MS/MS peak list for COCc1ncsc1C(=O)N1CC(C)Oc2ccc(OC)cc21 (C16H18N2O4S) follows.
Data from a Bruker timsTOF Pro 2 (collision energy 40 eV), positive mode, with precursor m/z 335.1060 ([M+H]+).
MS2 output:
BEGIN PEAKS
[98.006,45]
[126.001,95]
[177.079,43]
[188.017,42]
[218.025,100]
[247.024,31]
[260.062,42]
[275.086,45]
END PEAKS
